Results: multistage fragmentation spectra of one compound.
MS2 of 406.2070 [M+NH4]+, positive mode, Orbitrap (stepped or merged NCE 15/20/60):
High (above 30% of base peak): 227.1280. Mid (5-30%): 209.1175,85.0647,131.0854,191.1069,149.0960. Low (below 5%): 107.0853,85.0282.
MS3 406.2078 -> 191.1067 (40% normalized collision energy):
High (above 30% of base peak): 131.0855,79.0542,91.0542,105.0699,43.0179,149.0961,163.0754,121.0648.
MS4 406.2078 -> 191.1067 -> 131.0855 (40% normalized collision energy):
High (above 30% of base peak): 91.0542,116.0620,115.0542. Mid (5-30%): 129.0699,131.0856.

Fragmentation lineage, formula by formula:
C18H32NO9+ -(C6H17NO7)-> C12H15O2+ -(C2H4O2)-> C10H11+
- Suggest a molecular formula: C18H28O9
- Chemotaxonomic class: Lipids and lipid-like molecules > Fatty Acyls > Fatty acyl glycosides
- Structure, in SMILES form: O=C(O)CC1CCC(=O)C1CC=CCCOC1OC(CO)C(O)C(O)C1O
